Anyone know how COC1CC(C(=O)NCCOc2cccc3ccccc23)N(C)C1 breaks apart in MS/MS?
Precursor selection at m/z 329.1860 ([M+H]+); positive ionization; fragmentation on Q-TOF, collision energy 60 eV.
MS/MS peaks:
{"ions": [[82.0660, 999, "C5H8N+"], [114.0920, 97, "C6H12NO+"], [67.0425, 73, "C4H5N+"], [80.0504, 28, "C5H6N+"]]}
CCS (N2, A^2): 173.2
